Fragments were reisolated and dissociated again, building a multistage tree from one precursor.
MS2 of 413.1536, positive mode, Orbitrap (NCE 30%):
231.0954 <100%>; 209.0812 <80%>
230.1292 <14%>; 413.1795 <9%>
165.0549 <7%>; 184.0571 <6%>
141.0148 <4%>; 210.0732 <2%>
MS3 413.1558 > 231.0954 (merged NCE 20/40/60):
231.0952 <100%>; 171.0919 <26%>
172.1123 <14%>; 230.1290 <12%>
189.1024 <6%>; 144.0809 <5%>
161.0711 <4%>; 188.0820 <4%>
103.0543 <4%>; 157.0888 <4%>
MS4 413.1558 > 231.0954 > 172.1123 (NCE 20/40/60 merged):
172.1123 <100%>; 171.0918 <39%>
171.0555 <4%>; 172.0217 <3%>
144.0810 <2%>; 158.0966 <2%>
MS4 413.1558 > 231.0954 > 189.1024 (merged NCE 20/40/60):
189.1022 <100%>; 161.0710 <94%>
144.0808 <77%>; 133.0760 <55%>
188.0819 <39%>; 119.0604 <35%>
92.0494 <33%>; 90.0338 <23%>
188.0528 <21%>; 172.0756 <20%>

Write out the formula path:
C22H25N2O4S+ -(C9H10O4)-> C13H15N2S+ -(CHNS)-> C12H14N+
Adduct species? [M+H]+. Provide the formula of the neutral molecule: C22H24N2O4S. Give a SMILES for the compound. COc1cc(OC)cc(C(=O)OCCSc2nc(C)c3cc(C)c(C)cc3n2)c1.
